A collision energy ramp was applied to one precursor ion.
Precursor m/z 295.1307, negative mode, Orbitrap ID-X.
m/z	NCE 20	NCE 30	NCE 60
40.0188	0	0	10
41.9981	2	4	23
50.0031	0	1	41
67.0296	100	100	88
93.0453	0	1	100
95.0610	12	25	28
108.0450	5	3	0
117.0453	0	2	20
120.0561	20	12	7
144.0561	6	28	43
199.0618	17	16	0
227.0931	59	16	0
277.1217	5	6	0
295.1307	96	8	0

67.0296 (C3H3N2-) dominates at low energy and 93.0453 (C5H5N2-) at high energy.
Question: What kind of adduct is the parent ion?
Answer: [M-H]-
Question: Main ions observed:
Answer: 227.0931 C12H11N4O-; 199.0618 C10H7N4O-; 144.0561 C8H6N3-; 120.0561 C6H6N3-; 117.0453 C7H5N2-; 95.0610 C5H7N2-; 93.0453 C5H5N2-; 67.0296 C3H3N2-
Question: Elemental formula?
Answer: C15H16N6O
Question: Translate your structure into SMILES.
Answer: O=C(NCc1cccnc1-n1ccnc1)c1cc(CC)[nH]n1
